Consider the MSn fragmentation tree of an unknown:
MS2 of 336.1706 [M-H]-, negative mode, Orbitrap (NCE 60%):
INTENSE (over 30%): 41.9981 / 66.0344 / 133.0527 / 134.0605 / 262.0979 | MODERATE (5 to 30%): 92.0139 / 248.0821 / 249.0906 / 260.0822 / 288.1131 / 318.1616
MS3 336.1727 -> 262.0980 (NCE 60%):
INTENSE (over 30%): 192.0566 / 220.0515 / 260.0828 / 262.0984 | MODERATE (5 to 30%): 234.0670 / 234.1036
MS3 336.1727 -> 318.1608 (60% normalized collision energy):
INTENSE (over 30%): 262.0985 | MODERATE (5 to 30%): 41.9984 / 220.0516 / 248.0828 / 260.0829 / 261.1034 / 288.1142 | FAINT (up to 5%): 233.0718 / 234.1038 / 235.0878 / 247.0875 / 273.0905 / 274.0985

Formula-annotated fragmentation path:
C20H22N3O2- -(C4H10O)-> C16H12N3O-
C20H22N3O2- -(H2O)-> C20H20N3O-
Question: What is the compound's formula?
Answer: C20H23N3O2
Question: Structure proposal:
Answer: c1cc(C(=O)N2CCCCCC2c2ccncc2)c(=O)[nH]c1C1CC1
